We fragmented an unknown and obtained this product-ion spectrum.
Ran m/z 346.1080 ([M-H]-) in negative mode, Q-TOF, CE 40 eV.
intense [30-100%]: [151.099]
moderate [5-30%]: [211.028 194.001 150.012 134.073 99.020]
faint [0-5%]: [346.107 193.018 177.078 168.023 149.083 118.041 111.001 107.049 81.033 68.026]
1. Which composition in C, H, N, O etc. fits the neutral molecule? C16H18ClN5O2
2. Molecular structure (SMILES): O=C(NCC(=O)N1CCCCC1c1nc[nH]n1)c1cccc(Cl)c1
3. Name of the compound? 3-chloro-N-{2-oxo-2-[2-(1H-1,2,4-triazol-3-yl)piperidin-1-yl]ethyl}benzamide
